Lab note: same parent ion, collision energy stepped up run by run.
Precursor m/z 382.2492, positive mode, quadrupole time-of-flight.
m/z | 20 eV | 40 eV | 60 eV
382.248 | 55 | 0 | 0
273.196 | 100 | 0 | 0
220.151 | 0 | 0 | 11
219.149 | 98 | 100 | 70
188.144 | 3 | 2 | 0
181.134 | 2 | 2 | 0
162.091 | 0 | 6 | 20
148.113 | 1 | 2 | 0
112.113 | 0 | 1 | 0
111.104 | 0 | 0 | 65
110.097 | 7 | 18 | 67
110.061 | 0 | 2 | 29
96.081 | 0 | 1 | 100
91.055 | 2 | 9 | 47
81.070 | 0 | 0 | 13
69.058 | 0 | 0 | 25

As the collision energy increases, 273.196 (C17H25N2O+) gives way to 96.081 (C6H10N+) as the dominant ion.
What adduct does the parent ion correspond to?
[M+H]+
Major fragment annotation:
273.196 C17H25N2O+; 219.149 C13H19N2O+; 162.091 C10H12NO+; 111.104 C7H13N+; 110.097 C7H12N+; 110.061 C6H8NO+; 96.081 C6H10N+; 91.055 C7H7+
Molecular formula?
C23H31N3O2
SMILES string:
CCN(Cc1ccccc1)C(=O)C(C)N1CCC(Oc2ccncc2C)CC1
